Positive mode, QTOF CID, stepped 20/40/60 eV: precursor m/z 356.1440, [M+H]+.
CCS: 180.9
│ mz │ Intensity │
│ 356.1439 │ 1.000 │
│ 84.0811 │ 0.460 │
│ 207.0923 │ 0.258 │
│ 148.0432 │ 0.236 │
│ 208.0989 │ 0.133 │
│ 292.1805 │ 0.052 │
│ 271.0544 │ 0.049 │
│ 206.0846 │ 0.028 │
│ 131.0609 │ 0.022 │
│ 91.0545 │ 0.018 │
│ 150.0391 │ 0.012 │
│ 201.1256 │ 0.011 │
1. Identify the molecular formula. C19H21N3O2S
2. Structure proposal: O=S(=O)(N1CCCCC1)n1c(Cc2ccccc2)nc2ccccc21
